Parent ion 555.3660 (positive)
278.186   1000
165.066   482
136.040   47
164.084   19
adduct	[2M+H]+
formula	C15H23N3O2
precursor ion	C30H47N6O4+
groups	amide, long alkyl chain
smiles	O=c1c(C(=O)N2CCCCCCC2)c(C)c(C)nn1C
instrument	Bruker timsTOF Pro 2
collision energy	stepped 20/40/60 eV
ccs	225.9
